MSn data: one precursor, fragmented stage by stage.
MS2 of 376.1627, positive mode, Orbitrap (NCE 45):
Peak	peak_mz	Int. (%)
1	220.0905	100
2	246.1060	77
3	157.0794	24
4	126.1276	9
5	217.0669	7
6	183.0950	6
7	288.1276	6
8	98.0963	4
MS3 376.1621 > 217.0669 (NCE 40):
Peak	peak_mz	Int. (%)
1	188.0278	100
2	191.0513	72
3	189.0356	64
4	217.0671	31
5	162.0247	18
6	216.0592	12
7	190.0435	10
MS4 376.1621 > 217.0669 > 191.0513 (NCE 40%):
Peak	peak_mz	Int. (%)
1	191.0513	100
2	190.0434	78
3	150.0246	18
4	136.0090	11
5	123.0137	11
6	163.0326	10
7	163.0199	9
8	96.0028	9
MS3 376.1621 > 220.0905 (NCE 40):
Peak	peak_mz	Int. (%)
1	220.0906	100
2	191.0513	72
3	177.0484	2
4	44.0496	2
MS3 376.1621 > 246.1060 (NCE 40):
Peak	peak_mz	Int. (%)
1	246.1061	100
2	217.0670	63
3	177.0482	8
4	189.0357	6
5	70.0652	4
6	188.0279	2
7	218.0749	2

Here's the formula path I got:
C18H26N5S2+ -(C7H15N2S)-> C11H11N3S+ -(C2H2)-> C9H9N3S+
C18H26N5S2+ -(C7H12N2S)-> C11H14N3S+
C18H26N5S2+ -(C5H10N2S)-> C13H16N3S+
adduct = [M+H]+
formula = C18H25N5S2
smiles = CCCc1cc2c(N3CCN(C4=NCC(C)(C)S4)CC3)ncnc2s1
name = MI 2
